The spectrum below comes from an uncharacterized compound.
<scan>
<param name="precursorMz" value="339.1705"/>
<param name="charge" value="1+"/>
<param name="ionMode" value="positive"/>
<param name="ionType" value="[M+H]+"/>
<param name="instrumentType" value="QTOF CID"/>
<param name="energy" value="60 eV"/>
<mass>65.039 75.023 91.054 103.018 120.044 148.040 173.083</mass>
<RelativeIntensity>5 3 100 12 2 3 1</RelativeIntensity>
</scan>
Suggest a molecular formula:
C20H22N2O3
Top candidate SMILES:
NC(=O)c1ccc(C(=O)N2CCC(COCc3ccccc3)C2)cc1
Compound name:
4-{3-[(benzyloxy)methyl]pyrrolidine-1-carbonyl}benzamide
